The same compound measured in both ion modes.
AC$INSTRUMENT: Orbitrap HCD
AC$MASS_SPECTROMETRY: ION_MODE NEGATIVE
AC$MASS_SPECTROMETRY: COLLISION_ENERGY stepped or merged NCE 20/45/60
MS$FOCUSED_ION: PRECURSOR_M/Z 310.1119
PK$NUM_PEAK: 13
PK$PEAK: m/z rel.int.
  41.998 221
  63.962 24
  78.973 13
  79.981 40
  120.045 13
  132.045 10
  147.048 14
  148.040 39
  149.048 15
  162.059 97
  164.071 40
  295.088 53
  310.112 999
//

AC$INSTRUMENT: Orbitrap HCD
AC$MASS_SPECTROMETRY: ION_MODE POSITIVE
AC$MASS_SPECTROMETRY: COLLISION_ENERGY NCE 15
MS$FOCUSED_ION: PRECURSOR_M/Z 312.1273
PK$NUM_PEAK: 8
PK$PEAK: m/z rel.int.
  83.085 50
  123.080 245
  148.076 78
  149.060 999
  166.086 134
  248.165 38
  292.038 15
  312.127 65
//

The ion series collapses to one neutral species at 311.1192 from 310.1119 as [M-H]-; 311.1200 from 312.1273 as [M+H]+.
Formula	C15H21NO4S
Fragments	from the [M-H]- precursor, 295.088 C14H17NO4S-, 164.071 C9H10NO2-, 162.059 C6H12NO2S-, 79.981 H2NO2S-, 41.998 CNO-
Smiles	COc1ccc(C(=O)NS(=O)(=O)C2CCCCC2)c(C)c1
